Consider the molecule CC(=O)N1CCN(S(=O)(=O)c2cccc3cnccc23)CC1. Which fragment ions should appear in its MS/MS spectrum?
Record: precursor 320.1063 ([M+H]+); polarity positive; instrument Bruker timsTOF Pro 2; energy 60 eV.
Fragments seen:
129.0578 [100.0] <C9H7N+>
128.0503 [18.2] <C9H6N+>
102.0470 [16.8]
85.0766 [16.3] <C4H9N2+>
118.0649 [8.0]
146.0598 [6.5]
79.0440 [4.7]
194.0279 [3.9] <C9H8NO2S+>
128.0578 [3.9]
145.0845 [3.8]
117.0592 [3.7]
130.0677 [3.6]
78.0476 [3.6]
145.0526 [3.2]
101.0407 [3.1]
CCS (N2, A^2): 166.8
